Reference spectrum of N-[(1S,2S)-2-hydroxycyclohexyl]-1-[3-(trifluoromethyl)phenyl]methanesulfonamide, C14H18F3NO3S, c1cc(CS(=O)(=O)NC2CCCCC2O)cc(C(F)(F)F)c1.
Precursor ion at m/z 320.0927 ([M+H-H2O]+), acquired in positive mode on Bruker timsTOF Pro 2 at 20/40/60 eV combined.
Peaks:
data <- data.frame(mz = c(159.0417, 109.0449, 256.1319, 98.0161, 83.0291, 81.0706, 133.0269, 119.0289, 119.0323),
  intensity = c(100, 32, 11, 3, 3, 3, 3, 2, 2),
  ion = c("C8H6F3+", "C7H6F+", NA, NA, NA, "C6H9+", NA, "C8H4F+", NA))
Collision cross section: 168.4
